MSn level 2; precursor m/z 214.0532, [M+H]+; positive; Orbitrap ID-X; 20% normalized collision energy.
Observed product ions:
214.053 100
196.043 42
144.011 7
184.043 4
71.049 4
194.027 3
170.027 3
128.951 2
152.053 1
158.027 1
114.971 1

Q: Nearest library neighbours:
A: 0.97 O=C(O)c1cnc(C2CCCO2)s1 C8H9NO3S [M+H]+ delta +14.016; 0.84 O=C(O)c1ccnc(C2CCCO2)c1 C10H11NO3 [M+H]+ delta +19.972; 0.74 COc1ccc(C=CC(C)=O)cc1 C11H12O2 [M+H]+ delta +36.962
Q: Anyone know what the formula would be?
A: C9H11NO3S
Q: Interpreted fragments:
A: 196.043 C9H10NO2S+, 184.043 C8H10NO2S+, 144.011 C5H6NO2S+, 71.049 C4H7O+
Q: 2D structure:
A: Cc1nc(C2CCCO2)sc1C(=O)O
Q: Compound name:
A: 4-methyl-2-(oxolan-2-yl)-1,3-thiazole-5-carboxylic acid
